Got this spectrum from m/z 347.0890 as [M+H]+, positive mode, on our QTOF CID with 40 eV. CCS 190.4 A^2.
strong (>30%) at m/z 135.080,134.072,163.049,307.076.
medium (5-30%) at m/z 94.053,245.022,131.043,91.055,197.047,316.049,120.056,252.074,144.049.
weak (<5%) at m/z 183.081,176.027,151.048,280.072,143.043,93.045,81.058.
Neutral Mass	346.0808
Precursor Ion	C14H15ClF3N4O+
Fragments	316.049 C13H10ClF3N3O+; 307.076 C14H13ClFN4O+; 252.074 C12H9F3N3+; 197.047 C9H10ClN2O+; 163.049 C6H6F3N2+; 151.048 C5H6F3N2+; 144.049 C6H6F2N2+
Neutral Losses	CH5N (methylamine) to 316.049
Formula	C14H14ClF3N4O
Rdbe	8
Groups	amide; aniline nitrogen; benzene ring; pyrazole; trifluoromethyl; aryl chloride
Smiles	CNC(=O)c1ccc(Cl)c(NCc2cc(C(F)(F)F)nn2C)c1
Name	4-chloro-N-methyl-3-({[1-methyl-3-(trifluoromethyl)-1H-pyrazol-5-yl]methyl}amino)benzamide
